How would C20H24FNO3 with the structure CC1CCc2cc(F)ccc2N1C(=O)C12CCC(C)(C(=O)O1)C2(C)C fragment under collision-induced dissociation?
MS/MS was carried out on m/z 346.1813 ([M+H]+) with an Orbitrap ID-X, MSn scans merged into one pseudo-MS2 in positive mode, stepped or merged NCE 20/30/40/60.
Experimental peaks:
**LARGE** 122.0400 [C7H5FN+], 146.0400 [C9H5FN+], 150.0349 [C8H5FNO+], 164.0506 [C9H7FNO+], 164.0870 [C10H11FN+], 192.0818 [C11H11FNO+], 300.1757 [C19H23FNO+], 346.1804 [C20H25FNO3+]
**MEDIUM** 55.0541 [C4H7+], 75.0229 [C6H3+], 83.0852 [C6H11+], 97.1009 [C7H13+], 99.0228 [C8H3+], 109.0448 [C7H6F+], 109.1010 [C8H13+], 135.0478 [C8H6FN+], 136.0556 [C8H7FN+], 148.0556 [C9H7FN+], 154.0398
